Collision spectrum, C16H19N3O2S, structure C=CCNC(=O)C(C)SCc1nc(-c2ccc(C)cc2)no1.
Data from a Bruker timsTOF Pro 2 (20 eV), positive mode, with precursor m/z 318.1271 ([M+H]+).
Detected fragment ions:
# m/e, I
84.0810, 0.03
133.0765, 0.10
144.0482, 0.04
147.0920, 0.05
158.0640, 1.00
175.0873, 0.04
186.0590, 0.08
318.1279, 0.04
